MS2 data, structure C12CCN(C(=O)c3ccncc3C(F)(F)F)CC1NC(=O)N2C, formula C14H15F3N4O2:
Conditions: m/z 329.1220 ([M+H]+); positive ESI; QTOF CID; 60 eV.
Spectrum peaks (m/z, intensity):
111.0560 8
119.0108 19
126.0159 16
131.0243 11 C7H3N2O+
146.0218 100 C6H3F3N+
148.0373 39 C6H5F3N+
149.0715 10
174.0163 19 C7H3F3NO+
